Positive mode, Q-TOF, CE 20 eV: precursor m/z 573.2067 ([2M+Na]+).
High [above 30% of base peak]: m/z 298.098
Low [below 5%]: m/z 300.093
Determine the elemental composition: C14H17N3OS
From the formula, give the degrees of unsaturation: 8
